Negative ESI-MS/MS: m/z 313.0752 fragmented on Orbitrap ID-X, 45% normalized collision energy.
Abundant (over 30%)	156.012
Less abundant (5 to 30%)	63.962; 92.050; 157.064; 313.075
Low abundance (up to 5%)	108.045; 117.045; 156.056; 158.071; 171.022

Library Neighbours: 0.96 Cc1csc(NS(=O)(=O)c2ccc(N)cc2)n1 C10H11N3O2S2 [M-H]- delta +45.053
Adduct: [M-H]-
Candidate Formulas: C13H16FN2O4P (-2.2 ppm), C15H14N4O2S (-4.0 ppm), C9H13F3N4O5 (-4.2 ppm); 32 CHNOPSFCl formulas within 5 ppm
Formula: C15H14N4O2S
Class: Organoheterocyclic compounds > Azoles > Pyrazoles
Smiles: Nc1ccc(S(=O)(=O)Nc2ccnn2-c2ccccc2)cc1
Name: sulfaphenazole
